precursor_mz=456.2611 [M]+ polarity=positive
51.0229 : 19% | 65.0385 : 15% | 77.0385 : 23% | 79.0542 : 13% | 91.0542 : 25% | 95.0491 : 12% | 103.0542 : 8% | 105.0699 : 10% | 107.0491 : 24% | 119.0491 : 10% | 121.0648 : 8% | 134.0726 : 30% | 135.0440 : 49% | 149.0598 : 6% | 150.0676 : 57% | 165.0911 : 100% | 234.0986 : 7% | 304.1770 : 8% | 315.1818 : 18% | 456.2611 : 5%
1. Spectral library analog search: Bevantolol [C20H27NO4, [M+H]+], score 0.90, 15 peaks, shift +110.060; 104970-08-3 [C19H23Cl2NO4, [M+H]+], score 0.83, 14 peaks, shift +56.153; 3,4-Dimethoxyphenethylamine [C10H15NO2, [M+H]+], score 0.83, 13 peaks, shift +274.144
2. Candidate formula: C24H34N5O4+
3. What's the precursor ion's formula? C24H34N5O4+
4. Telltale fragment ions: 107.0491 = hydroxybenzyl, 91.0542 = benzyl/tropylium, 77.0385 = phenyl
5. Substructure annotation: imide, methoxy, urea, guanidine, benzene ring
6. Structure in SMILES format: COc1ccc(CC[N+]2=C3N=C4C(C(=O)N(CCC(C)C)C(=O)N4C)N3CCC2)cc1OC
7. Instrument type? Orbitrap ID-X, MSn scans merged into one pseudo-MS2
8. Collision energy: NCE 20/40/45/60 merged
